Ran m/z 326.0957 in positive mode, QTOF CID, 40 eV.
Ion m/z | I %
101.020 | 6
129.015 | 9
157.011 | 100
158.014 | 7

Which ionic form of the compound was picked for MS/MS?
[M+H]+
Give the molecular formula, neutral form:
C14H13F2N3O4
Q: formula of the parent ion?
C14H14F2N3O4+
Which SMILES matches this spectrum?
O=C(c1ccc(F)c(O)c1F)N1CCC(c2n[nH]c(=O)o2)CC1
